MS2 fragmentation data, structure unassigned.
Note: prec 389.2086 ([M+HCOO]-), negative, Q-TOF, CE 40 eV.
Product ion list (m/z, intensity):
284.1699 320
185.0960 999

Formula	C20H28N2O3
Smiles	Cc1ccccc1C1(C(=O)N2CCCC(O)(CC(N)=O)C2)CCCC1
